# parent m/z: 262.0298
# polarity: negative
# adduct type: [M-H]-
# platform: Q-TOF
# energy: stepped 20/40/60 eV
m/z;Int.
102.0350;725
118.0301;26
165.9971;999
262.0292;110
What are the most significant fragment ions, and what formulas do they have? 165.9971 C7H4NO2S-, 102.0350 C7H4N-. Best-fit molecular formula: C11H9N3O3S. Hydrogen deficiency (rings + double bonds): 9. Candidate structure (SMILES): Cc1cc(NS(=O)(=O)c2cccc(C#N)c2)no1.
